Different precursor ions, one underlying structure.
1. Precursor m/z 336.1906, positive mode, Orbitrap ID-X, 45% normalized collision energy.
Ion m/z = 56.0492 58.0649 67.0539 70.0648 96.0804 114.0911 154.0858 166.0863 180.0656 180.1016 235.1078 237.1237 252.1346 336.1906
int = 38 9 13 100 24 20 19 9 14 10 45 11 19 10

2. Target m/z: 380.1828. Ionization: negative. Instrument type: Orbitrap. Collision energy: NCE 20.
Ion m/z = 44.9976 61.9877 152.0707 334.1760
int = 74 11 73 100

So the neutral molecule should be 335.1833 from 336.1906 as [M+H]+, 335.1846 from 380.1828 as [M+HCOO]-.
What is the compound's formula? C17H25N3O4. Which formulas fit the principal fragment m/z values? from the [M+HCOO]- precursor, 334.1760 C17H24N3O4-. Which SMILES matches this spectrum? COc1cc(NC(=O)NC2CN(C3CCOCC3)C2)cc(OC)c1.
